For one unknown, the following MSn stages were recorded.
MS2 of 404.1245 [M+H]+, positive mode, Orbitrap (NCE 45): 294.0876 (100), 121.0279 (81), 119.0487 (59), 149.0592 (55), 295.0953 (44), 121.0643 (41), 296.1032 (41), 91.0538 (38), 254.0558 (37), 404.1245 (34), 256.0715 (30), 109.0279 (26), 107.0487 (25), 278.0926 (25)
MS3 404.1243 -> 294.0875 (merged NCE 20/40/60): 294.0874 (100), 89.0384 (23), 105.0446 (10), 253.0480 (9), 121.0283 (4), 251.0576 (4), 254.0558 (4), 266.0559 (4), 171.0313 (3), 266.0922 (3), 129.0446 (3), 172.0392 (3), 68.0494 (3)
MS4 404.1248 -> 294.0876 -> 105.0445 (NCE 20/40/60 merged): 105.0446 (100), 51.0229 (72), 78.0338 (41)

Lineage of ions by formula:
C22H18N3O5+ -(C6H6O2)-> C16H12N3O3+ -(C10H7NO3)-> C6H5N2+
What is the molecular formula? C22H17N3O5. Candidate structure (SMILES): c1ccc2c(c1)OCC(Cn1cc(NC(=O)c3cc(=O)c4ccccc4o3)cn1)O2.
